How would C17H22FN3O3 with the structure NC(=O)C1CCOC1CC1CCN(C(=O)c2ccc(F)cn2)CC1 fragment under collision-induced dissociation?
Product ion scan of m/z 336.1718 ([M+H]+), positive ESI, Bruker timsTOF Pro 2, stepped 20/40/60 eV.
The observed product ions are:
336.1734	999	C17H23FN3O3+
96.0251	721	C5H3FN+
319.1460	415	C17H20FN2O3+
124.0199	359	C6H3FNO+
153.0463	107	C7H6FN2O+
76.0189	48
91.0549	47
93.0706	46
195.1498	43
251.1197	37	C13H16FN2O2+
205.0777	34	C11H10FN2O+
178.1232	32
105.0706	32
114.0356	26
77.0394	25
107.0861	24
CCS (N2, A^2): 171.0
